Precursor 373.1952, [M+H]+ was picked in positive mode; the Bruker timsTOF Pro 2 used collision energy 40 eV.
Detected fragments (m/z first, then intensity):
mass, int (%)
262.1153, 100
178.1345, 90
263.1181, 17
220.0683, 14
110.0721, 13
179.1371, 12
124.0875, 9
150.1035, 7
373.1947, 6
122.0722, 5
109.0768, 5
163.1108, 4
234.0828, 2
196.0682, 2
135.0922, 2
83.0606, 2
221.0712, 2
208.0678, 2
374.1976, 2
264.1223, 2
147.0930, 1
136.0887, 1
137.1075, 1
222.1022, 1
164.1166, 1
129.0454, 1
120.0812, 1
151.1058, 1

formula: C19H22F2N6
smiles: Cc1cc(N2CCCC(Nc3nc(C(F)F)nc4ccccc34)C2)n(C)n1
